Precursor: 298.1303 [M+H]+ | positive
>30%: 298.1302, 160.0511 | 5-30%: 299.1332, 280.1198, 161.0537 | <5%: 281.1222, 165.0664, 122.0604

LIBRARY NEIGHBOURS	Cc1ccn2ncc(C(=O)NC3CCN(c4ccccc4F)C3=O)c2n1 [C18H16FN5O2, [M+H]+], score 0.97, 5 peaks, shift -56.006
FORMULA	C15H15N5O2
SMILES	COc1ccnc(CNC(=O)c2cnn3ccc(C)nc23)c1
NAME	N-[(4-methoxypyridin-2-yl)methyl]-5-methylpyrazolo[1,5-a]pyrimidine-3-carboxamide
INSTRUMENT	Bruker timsTOF Pro 2
COLLISION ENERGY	20 eV
CCS	170.5
